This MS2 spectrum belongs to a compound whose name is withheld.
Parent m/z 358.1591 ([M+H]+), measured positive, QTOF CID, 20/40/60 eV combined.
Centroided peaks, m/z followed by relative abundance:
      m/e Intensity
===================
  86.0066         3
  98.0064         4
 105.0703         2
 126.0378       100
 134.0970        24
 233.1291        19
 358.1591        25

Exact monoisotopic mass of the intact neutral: 357.1511. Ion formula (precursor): C19H24N3O2S+. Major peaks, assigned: 233.1291 C13H17N2O2+; 134.0970 C9H12N+; 126.0378 C6H8NS+; 86.0066 C3H4NS+. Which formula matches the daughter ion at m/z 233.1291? C13H17N2O2+. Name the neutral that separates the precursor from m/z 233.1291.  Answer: C6H7NS. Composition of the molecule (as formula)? C19H23N3O2S. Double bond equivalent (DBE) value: 10. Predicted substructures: amide, lactam, benzene ring, thiazole. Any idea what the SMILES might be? Cc1cccc(N2CC(C(=O)NC(C)(C)c3nccs3)CC2=O)c1C.
